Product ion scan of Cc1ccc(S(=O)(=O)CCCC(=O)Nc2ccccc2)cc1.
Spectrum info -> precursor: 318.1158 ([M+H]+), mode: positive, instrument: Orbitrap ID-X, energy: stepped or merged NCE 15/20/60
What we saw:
(65.0386 2.0), (69.0334 4.9) = C4H5O+, (91.0542 23.7) = C7H7+, (92.0494 4.3) = C6H6N+, (94.0649 4.4) = C6H8N+, (95.0490 2.4), (109.0647 35.0), (120.0443 8.3) = C7H6NO+, (139.0212 11.9) = C7H7OS+, (155.0160 40.0) = C7H7O2S+, (162.0912 3.6) = C10H12NO+, (197.0628 46.2) = C10H13O2S+, (225.0579 100.0) = C11H13O3S+, (243.0684 72.5), (318.1151 12.6) = C17H20NO3S+
